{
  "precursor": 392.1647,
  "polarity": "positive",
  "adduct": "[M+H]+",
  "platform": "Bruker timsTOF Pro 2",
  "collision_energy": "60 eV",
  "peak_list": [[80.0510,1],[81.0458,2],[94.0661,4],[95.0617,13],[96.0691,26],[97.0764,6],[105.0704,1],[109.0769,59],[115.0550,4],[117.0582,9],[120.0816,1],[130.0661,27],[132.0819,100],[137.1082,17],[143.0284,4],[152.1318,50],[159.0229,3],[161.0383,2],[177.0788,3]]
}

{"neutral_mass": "391.1566", "precursor_ion": "C19H26N3O4S+", "fragments": "152.1318 C9H16N2+; 137.1082 C8H13N2+; 132.0819 C9H10N+; 130.0661 C9H8N+; 117.0582 C8H7N+; 109.0769 C6H9N2+; 96.0691 C5H8N2+; 95.0617 C5H7N2+", "formula": "C19H25N3O4S", "rdbe": "9", "smiles": "Cc1nn(CC(C)C)c(C)c1S(=O)(=O)N1CCC(C(=O)O)c2ccccc21"}
